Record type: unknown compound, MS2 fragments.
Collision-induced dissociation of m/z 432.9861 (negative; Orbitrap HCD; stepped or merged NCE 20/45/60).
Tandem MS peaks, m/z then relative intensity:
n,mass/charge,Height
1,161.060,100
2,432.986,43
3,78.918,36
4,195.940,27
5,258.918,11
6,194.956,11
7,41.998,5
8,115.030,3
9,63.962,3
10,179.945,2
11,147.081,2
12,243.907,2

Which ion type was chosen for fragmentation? [M-H]-
Peak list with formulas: 258.918 C7H4BrN2O2S-, 161.060 C10H9O2-, 78.918 Br-, 41.998 CNO-
Anyone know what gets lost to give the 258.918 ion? C11H10O2
Elemental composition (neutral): C18H15BrN2O4S
Suggested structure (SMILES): Cc1cc2c(cc1C)C(C(=O)NS(=O)(=O)c1cc(Br)cc(C#N)c1)CO2
